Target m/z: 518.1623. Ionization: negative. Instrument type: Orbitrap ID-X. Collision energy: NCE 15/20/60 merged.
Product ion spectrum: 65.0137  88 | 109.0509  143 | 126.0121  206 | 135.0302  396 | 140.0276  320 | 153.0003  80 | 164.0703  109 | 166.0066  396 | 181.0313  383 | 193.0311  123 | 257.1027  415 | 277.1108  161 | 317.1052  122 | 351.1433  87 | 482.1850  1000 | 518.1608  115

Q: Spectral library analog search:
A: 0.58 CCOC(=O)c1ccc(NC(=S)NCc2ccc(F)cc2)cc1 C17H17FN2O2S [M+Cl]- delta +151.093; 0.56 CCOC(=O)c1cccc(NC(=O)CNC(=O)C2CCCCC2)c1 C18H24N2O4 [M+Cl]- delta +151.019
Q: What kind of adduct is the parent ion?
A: [M+Cl]-
Q: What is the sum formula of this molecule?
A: C24H29N5O4S
Q: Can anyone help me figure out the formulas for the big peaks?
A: 482.1850 C24H28N5O4S-
Q: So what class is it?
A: Benzoic acids and derivatives
Q: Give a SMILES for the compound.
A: CCOC(=O)c1ccc(NC(=O)CSc2cc(N3CCC(C(=O)NC4CC4)CC3)ncn2)cc1
Q: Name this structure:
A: ETHYL 4-[2-({6-[4-(CYCLOPROPYLCARBAMOYL)PIPERIDIN-1-YL]PYRIMIDIN-4-YL}SULFANYL)ACETAMIDO]BENZOATE
